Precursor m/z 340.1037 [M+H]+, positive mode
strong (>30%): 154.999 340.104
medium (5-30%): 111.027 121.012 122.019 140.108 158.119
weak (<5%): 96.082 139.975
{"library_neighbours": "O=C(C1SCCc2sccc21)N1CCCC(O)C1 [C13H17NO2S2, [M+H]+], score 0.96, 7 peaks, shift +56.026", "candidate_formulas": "C16H21NO3S2 (+0.4 ppm), C10H22N5O2PS2 (+3.5 ppm), C19H15ClFN3 (+7.6 ppm); 69 CHNOPSFCl formulas within 10 ppm", "formula": "C16H21NO3S2", "smiles": "C1CSC(C(=O)N2CCCC(CCC(=O)O)C2)c2ccsc21", "instrument": "Bruker timsTOF Pro 2", "collision_energy": "20/40/60 eV combined", "ccs": "174.6"}
